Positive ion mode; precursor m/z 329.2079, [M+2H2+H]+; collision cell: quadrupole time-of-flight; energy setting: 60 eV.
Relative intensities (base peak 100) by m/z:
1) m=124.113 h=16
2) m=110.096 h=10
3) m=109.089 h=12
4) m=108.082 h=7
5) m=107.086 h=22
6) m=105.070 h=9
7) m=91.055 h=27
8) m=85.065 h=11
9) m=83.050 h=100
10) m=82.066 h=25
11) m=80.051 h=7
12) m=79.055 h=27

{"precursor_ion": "C17H25N6O+", "formula": "C17H20N6O", "groups": "tertiary amine, benzene ring, morpholine, pyrazole", "smiles": "c1ccc(-n2cc(CN3CCOC(Cn4cccn4)C3)nn2)cc1"}
